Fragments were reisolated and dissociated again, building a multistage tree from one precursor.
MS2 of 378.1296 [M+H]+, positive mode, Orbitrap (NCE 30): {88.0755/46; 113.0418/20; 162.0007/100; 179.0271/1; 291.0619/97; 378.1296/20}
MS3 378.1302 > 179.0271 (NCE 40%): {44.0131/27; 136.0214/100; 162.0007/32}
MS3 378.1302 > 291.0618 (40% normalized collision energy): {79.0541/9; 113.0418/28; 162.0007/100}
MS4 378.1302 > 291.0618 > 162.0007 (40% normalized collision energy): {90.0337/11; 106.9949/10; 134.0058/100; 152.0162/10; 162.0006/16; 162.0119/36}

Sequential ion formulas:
C18H24N3O2S2+ -(C10H17NOS)-> C8H7N2OS+
C18H24N3O2S2+ -(C4H9NO)-> C14H15N2OS2+ -(C6H11NS)-> C8H4NOS+
Formula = C18H23N3O2S2
Smiles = O=C(NCC1(N2CCOCC2)CCSCC1)c1ccc2ncsc2c1
